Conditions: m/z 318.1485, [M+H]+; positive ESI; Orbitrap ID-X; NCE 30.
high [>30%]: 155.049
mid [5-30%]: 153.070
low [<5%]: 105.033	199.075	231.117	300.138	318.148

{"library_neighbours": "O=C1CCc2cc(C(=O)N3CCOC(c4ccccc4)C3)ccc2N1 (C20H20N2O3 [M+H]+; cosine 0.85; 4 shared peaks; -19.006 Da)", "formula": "C21H19NO2", "fragments": "300.138 C21H18NO+; 199.075 C13H11O2+; 155.049 C11H7O+", "neutral_losses": "H2O (water) to 300.138", "rdbe": "13", "smiles": "c1(C2CN(C(=O)c3ccc4ccccc4c3)CCO2)ccccc1"}
